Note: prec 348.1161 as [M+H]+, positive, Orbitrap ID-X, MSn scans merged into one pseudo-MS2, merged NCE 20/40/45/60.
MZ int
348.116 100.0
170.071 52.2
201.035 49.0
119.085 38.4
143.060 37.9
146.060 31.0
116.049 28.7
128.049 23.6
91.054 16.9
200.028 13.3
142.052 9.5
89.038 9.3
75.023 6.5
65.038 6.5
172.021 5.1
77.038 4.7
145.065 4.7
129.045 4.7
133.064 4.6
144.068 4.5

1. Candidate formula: C20H17N3OS
2. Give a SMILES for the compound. Cc1ccc(C(=O)CSc2nnc3ccc4ccccc4n23)cc1C
